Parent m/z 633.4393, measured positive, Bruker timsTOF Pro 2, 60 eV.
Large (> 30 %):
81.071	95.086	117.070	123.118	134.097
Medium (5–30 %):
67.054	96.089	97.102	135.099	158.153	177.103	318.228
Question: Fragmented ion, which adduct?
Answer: [2M+H]+
Question: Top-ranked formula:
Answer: C19H28N2O2
Question: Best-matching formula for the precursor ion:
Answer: C38H57N4O4+
Question: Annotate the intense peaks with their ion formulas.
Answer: 134.097 C9H12N+, 123.118 C9H15+, 117.070 C9H9+, 95.086 C7H11+, 81.071 C6H9+
Question: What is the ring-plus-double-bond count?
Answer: 7
Question: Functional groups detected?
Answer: alcohol, urea, benzene ring
Question: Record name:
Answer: 1-(2,3-dihydro-1H-inden-2-yl)-3-{[1-(4-hydroxybutan-2-yl)cyclobutyl]methyl}urea
Question: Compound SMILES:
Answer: C1CC(CNC(=O)NC2Cc3ccccc3C2)(C(C)CCO)C1
